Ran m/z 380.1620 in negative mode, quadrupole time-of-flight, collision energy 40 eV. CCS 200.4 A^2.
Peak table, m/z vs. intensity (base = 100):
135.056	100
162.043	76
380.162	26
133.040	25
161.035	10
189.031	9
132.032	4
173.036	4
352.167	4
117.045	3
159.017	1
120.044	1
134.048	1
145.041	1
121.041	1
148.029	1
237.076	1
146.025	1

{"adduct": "[M-H]-", "formula": "C21H23N3O4", "smiles": "O=C1COc2c(cccc2NC(=O)C(c2ccccc2)N2CCC(O)CC2)N1"}
